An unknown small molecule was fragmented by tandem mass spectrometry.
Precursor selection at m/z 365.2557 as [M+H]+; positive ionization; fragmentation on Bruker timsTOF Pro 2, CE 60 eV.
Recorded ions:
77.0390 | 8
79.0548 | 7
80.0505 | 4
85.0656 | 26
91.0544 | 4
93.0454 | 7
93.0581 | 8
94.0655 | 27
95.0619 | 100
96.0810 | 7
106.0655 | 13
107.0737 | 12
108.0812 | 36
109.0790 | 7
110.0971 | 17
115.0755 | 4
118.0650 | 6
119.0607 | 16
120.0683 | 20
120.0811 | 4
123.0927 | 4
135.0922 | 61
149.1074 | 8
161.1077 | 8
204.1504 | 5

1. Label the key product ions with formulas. 135.0922 C8H11N2+, 120.0683 C7H8N2+, 119.0607 C7H7N2+, 110.0971 C7H12N+, 108.0812 C7H10N+, 95.0619 C5H7N2+, 94.0655 C6H8N+, 85.0656 C5H9O+
2. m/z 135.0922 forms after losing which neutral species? C11H22N2O3
3. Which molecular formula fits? C19H32N4O3
4. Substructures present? amide; tertiary amine; piperidine; pyrazole
5. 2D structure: CN(CC1CCCN(C)C1c1cnn(C)c1)C(=O)COCC1CCCO1
